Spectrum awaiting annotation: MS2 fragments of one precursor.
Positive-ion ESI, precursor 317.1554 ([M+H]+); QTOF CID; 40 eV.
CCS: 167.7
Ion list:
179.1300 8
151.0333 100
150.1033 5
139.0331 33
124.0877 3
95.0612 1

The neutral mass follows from [M+H]+ as 317.1554 - 1.0073 = 316.1481 Da.
Tolerance 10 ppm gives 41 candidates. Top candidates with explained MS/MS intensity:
C15H20N6S +3.5 ppm, 100%
C11H20N6O5 -4.4 ppm, 100%
C12H24N6S2 -7.2 ppm, 100%
C12H16N10O -8.6 ppm, 100%
Tied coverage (C15H20N6S / C11H20N6O5). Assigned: C15H20N6S | +3.5 ppm | RDBE 9
Product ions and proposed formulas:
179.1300 C9H15N4+, loss of C6H6N2S
151.0333 C7H7N2S+, loss of C8H14N4
150.1033 C8H12N3+, loss of C7H9N3S
139.0331 C6H7N2S+, loss of C9H14N4
Observed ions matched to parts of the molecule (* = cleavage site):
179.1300 *CNC1CCc2nc(CC)nn2C1
151.0333 *Cc1c(C)nc2sccn12
150.1033 *C1CCc2nc(CC)nn2C1
139.0331 *c1c(C)nc2sccn12
Identified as 2-ethyl-N-({6-methylimidazo[2,1-b][1,3]thiazol-5-yl}methyl)-5H,6H,7H,8H-[1,2,4]triazolo[1,5-a]pyridin-6-amine (C15H20N6S); SMILES: CCc1nc2n(n1)CC(NCc1c(C)nc3sccn13)CC2
